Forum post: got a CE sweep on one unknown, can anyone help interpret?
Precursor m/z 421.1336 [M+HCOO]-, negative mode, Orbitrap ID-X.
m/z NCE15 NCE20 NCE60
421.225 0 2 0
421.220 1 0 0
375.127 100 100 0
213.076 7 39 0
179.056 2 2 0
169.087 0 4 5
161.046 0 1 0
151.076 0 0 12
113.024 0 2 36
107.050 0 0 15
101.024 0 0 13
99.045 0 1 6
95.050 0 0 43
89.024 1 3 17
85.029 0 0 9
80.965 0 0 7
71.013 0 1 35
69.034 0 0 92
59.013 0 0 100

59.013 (C2H3O2-) becomes the base peak at high energy, while 375.127 (C16H23O10-) holds that role at low energy.
formula	C16H24O10
np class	Terpenoids > Monoterpenoids > Iridoids monoterpenoids
name	Loganic acid
smiles	OC(=O)C1=COC(OC2OC(CO)C(O)C(O)C2O)C2C1CC(O)C2C
